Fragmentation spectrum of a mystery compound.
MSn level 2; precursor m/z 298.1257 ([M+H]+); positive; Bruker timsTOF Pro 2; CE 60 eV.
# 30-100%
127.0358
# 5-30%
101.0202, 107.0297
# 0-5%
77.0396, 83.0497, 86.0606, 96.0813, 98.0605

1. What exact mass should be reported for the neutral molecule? 297.1176
2. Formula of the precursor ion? C15H18F2NO3+
3. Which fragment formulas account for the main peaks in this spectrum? 127.0358 C7H5F2+
4. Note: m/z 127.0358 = C7H5F2+
5. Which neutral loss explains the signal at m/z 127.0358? C8H13NO3
6. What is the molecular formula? C15H17F2NO3
7. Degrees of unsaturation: 7
8. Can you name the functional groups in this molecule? amide; benzene ring; morpholine; aryl fluoride
9. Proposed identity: 2-(2,5-difluorophenyl)-1-{2,9-dioxa-6-azaspiro[4.5]decan-6-yl}ethan-1-one
10. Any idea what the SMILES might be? O=C(Cc1cc(F)ccc1F)N1CCOCC12CCOC2
